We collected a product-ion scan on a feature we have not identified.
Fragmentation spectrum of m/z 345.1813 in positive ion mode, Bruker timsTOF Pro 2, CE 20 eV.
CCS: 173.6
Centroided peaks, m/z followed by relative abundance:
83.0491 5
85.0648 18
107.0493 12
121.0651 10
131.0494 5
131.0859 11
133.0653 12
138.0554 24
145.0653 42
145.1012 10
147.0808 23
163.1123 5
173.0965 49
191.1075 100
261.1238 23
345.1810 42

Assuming [M+H]+, what neutral mass results? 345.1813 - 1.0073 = 344.1740 Da.
10 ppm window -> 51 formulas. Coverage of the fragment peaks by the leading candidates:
C12H24N8O2S -0.8 ppm, 100%
C19H24N2O4 +1.2 ppm, 100%
C13H25N6O3P +4.2 ppm, 100%
C12H21FN8O3 +5.7 ppm, 100%
Tied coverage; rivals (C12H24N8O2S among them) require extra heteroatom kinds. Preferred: C19H24N2O4, +1.2 ppm, RDBE 9.
Going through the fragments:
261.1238 C14H17N2O3+, loss of C5H8O
191.1075 C12H15O2+, loss of C7H10N2O2
173.0965 C12H13O+, loss of C7H12N2O3
147.0808 C10H11O+, loss of C9H14N2O3
145.0653 C10H9O+, loss of C9H16N2O3
138.0554 C7H8NO2+, loss of C12H17NO2
85.0648 C5H9O+, loss of C14H16N2O3
Substructures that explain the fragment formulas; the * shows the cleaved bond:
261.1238 *Oc1cccc(CNC(=O)c2c(CC)noc2C)c1
191.1075 *Cc1cccc(OCC2CCCO2)c1
138.0554 *C(=O)c1c(CC)noc1C
85.0648 *CC1CCCO1
Thus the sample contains 3-ethyl-5-methyl-N-({3-[(oxolan-2-yl)methoxy]phenyl}methyl)-1,2-oxazole-4-carboxamide (C19H24N2O4), drawn as CCc1noc(C)c1C(=O)NCc1cccc(OCC2CCCO2)c1.
